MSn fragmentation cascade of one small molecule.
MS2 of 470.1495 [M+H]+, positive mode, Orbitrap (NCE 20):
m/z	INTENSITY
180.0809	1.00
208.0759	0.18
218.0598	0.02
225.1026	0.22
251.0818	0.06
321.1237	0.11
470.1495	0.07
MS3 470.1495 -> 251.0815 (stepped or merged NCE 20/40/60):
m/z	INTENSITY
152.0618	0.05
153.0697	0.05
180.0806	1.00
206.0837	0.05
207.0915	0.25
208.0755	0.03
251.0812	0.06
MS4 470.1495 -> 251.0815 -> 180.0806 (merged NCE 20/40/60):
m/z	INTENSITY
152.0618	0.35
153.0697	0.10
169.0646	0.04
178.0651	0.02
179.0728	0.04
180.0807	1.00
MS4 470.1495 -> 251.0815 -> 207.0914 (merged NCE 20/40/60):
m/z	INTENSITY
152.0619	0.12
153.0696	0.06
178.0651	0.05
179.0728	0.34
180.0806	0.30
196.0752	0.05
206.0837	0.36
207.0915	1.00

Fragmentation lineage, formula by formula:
C22H21F5N3O3+ -(C7H10F5NO)-> C15H11N2O2+ -(C2HNO2)-> C13H10N+
C22H21F5N3O3+ -(C7H10F5NO)-> C15H11N2O2+ -(CO2)-> C14H11N2+
{"formula": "C22H20F5N3O3", "class": "Dibenzazepines", "smiles": "CC(C)(C(=O)NCC(F)(F)C(F)(F)F)C(=O)NC1C(=O)Nc2ccccc2-c2ccccc21"}
